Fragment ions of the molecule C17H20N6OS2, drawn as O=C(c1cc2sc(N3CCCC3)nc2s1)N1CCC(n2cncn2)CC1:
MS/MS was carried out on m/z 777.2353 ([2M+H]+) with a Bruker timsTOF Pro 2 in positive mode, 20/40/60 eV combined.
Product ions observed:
strong (>30%): 237.0148
